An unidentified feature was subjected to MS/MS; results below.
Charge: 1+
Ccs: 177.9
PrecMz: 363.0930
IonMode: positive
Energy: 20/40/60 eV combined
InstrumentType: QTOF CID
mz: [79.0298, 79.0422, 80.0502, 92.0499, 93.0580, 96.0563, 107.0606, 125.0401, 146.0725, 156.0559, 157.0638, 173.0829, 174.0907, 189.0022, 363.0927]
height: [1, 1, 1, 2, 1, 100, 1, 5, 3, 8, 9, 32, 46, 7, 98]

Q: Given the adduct [M+H]+, what is the neutral mass? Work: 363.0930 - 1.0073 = 362.0857 Da.
Mass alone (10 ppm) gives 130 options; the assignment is C16H15FN4O3S, error +2.3 ppm, RDBE 11.
Reading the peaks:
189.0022 C7H6FO3S+, loss of C9H10N4
156.0559 C9H6N3+, loss of C7H10FNO3S
125.0401 C7H6FO+, loss of C9H10N4O2S
Fragments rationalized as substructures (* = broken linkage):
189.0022 *S(=O)(=O)c1ccc(F)c(OC)c1
156.0559 *c1ccnn1Cc1ccccn1
125.0401 *c1ccc(F)c(OC)c1
Match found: C16H15FN4O3S / COc1cc(S(=O)(=O)Nc2ccnn2Cc2ccccn2)ccc1F
